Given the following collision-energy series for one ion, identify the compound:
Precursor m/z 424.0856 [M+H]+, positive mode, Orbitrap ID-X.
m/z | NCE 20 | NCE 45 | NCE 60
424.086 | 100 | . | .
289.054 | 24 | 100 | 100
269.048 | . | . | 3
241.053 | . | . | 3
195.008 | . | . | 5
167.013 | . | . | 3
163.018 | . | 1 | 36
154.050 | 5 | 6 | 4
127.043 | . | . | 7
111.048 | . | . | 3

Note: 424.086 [C22H16ClFN3O3+] is the top peak at low CE, replaced by 289.054 [C15H11ClFN2O+] once the energy is high.
formula: C22H15ClFN3O3
smiles: c1cc(Oc2ccc(NC(=O)c3ccc(C)[nH]c3=O)cc2F)c2ccc(Cl)cc2n1
